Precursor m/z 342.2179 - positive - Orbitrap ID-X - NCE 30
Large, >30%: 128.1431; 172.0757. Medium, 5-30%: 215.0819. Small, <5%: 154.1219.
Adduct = [M+H]+
Neutral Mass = 341.2103
Formula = C20H27N3O2
Precursor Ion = C20H28N3O2+
Fragments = 215.0819 C12H11N2O2+; 172.0757 C11H10NO+; 128.1431 C8H18N+
Rdbe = 9
Smiles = N1(C(=O)NCc2cc3ccccc3n(C)c2=O)CCCC(C(C)C)C1
